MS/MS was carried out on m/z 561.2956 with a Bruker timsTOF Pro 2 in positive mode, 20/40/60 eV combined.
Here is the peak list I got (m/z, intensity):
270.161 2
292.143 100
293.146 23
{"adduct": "[2M+Na]+", "neutral_mass": "269.1528", "formula": "C16H19N3O"}
